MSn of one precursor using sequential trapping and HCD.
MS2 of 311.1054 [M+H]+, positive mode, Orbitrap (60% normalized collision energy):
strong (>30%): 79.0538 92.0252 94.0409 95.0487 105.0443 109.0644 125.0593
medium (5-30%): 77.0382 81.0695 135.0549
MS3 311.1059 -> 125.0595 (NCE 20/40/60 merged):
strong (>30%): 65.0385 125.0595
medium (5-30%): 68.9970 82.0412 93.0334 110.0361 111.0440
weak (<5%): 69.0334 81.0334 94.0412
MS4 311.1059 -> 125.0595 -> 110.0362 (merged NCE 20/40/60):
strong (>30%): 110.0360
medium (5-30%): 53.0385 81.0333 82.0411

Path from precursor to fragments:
C14H19N2O4S+ -(C7H10N2O2S)-> C7H9O2+ -(CH3)-> C6H6O2+
formula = C14H18N2O4S
name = 1-(2,5-Dimethoxy-benzenesulfonyl)-2-propyl-1H-imidazole
smiles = CCCc1nccn1S(=O)(=O)c1cc(OC)ccc1OC
